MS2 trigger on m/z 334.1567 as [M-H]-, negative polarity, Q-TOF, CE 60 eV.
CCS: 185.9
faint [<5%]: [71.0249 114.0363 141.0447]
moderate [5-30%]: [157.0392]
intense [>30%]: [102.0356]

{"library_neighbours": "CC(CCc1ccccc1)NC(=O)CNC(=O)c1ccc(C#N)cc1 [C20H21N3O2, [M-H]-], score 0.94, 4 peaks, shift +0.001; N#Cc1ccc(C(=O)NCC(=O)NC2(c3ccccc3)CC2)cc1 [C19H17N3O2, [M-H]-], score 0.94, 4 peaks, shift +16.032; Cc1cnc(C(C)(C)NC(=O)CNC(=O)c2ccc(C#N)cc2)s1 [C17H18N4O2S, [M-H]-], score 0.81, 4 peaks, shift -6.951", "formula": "C20H21N3O2", "smiles": "Cc1cccc(C(C)(C)NC(=O)CNC(=O)c2ccc(C#N)cc2)c1"}
